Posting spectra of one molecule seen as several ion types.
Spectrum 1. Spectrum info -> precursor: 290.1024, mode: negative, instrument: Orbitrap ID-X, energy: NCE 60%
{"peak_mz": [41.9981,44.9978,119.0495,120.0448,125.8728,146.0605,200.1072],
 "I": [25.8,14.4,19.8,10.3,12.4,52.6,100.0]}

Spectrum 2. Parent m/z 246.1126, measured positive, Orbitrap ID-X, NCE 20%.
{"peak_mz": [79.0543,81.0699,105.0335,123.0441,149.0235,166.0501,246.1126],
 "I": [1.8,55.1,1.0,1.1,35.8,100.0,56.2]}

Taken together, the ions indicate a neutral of 245.1042 from 290.1024 as [M+HCOO]-; 245.1053 from 246.1126 as [M+H]+.
Question: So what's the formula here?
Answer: C14H15NO3
Question: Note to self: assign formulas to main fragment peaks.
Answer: from the [M+HCOO]- precursor, 200.1072 C13H14NO-; 146.0605 C9H8NO-; 120.0448 C7H6NO-; 44.9978 CHO2-; 41.9981 CNO-
Question: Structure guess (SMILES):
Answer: O=C(O)c1cccc(C(=O)NC2CC=CCC2)c1
